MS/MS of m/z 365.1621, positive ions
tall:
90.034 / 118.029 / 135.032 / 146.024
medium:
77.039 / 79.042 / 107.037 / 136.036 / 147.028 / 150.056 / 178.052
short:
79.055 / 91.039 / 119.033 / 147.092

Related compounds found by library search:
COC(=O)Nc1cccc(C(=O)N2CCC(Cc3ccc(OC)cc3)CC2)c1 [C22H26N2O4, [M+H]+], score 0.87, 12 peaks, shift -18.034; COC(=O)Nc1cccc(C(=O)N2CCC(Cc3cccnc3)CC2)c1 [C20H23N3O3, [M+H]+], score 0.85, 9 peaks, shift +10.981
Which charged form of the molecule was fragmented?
[M+H]+
Deduce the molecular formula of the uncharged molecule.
C20H20N4O3
Key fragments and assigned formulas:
146.024 C8H4NO2+; 118.029 C7H4NO+; 90.034 C6H4N+
Structural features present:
amide, methoxy, carbamate, benzene ring, pyrazole
Best-matching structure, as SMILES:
COC(=O)Nc1cccc(C(=O)Nc2cc(C)nn2-c2ccc(C)cc2)c1
Instrument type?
Bruker timsTOF Pro 2
CE:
60 eV
CCS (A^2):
186.1
